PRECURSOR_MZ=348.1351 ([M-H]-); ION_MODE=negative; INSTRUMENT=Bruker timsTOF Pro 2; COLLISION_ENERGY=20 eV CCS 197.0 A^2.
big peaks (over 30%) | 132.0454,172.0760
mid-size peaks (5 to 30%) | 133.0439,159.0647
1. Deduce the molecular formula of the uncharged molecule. C20H19N3O3
2. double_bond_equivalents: 13
3. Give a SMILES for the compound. c12cc(C(=O)NC(C)c3ccc4c(c3)CCC(=O)N4)oc1ccc(C)n2
